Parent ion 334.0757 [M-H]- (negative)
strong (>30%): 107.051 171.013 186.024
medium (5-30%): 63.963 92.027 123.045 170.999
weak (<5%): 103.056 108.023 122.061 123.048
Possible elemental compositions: C16H17NO5S (+0.7 ppm), C12H16F2N3O4P (-5.0 ppm), C14H14FN5O2S (-6.7 ppm); 78 CHNOPSFCl formulas within 10 ppm
What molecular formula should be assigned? C16H17NO5S
Fragment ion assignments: 186.024 C7H8NO3S-, 171.013 C7H7O3S-, 170.999 C6H5NO3S-, 107.051 C7H7O-, 63.963 O2S-
Q: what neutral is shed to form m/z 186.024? C9H8O2
Any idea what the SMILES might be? COc1cccc(S(=O)(=O)NC(Cc2ccccc2)C(=O)O)c1
Instrument: Bruker timsTOF Pro 2
Collision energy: 40 eV
CCS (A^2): 174.1
